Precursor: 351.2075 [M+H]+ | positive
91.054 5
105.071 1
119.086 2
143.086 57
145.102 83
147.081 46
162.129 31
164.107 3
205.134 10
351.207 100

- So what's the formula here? C22H26N2O2
- What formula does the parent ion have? C22H27N2O2+
- Assign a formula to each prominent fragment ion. 205.134 C12H17N2O+, 162.129 C11H16N+, 147.081 C10H11O+, 145.102 C11H13+, 143.086 C11H11+, 91.054 C7H7+
- Connectivity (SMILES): Cc1cccc(CC2CN(C(=O)NC(C)C3COc4ccccc43)C2)c1
- Instrument: Bruker timsTOF Pro 2
- Energy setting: 20 eV
- Collision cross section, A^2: 185.0
